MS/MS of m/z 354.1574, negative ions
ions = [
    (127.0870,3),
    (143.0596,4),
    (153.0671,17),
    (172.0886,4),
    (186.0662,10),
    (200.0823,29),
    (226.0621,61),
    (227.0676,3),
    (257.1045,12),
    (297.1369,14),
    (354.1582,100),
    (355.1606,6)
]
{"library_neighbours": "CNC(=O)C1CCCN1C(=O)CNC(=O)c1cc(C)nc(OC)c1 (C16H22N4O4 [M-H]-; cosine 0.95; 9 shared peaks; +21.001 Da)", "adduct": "[M-H]-", "formula": "C18H21N5O3", "fragments": "226.0621 C12H8N3O2-; 200.0823 C11H10N3O-; 153.0671 C7H9N2O2-", "smiles": "CNC(=O)C1CCCN1C(=O)CNC(=O)c1cc(-n2cccc2)ccn1", "instrument": "Bruker timsTOF Pro 2", "collision_energy": "20 eV", "ccs": "190.9"}
